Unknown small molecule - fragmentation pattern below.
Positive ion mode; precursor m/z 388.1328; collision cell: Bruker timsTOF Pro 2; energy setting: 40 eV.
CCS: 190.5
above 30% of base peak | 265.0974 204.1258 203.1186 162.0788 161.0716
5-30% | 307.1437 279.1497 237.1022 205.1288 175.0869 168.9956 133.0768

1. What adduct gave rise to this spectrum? [M+H]+
2. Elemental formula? C19H21N3O4S
3. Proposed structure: CCCN1C(=O)CCc2cc(NS(=O)(=O)c3ccc(C(N)=O)cc3)ccc21
